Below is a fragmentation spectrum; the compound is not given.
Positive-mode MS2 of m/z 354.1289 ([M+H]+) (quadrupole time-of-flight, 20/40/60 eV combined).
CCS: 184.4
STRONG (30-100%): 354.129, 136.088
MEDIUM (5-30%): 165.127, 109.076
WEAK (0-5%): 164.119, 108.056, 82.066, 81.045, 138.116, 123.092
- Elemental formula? C16H20FN3O3S
- Which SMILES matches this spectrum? CCN(CC)c1ccc(NS(=O)(=O)c2ccc(OC)cc2F)cn1
